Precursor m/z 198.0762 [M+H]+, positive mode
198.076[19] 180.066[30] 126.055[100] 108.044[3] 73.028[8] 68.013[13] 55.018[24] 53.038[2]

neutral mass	197.0688
formula	C9H11NO4
fragments	180.066 C9H10NO3+; 126.055 C6H8NO2+; 55.018 C3H3O+
class	Organoheterocyclic compounds / Pyridines and derivatives
name	3-(4-hydroxy-6-methyl-2-oxo-1,2-dihydropyridin-1-yl)propanoic acid
smiles	Cc1cc(O)cc(=O)n1CCC(=O)O
instrument	Orbitrap ID-X
collision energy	merged NCE 20/30/60
